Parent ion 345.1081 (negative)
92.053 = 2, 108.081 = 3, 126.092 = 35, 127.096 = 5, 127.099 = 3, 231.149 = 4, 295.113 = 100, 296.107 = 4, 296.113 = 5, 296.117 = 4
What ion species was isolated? [M-H]-. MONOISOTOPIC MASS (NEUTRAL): 346.1163. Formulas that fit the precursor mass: C9H21F2N6O2PS (+0.4 ppm), C15H20F2N2O3S (-2.6 ppm), C17H24ClFO2S (-4.6 ppm), C14H28Cl2O3S (+5.1 ppm); 88 CHNOPSFCl formulas within 10 ppm. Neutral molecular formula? C15H20F2N2O3S. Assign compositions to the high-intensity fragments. 295.113 C14H19N2O3S-; 231.149 C14H19N2O-; 126.092 C7H12NO-. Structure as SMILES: O=C(CCNc1ccccc1S(=O)(=O)C(F)F)NC1CCCC1. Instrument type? Bruker timsTOF Pro 2. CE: 20/40/60 eV combined. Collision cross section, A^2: 173.0.
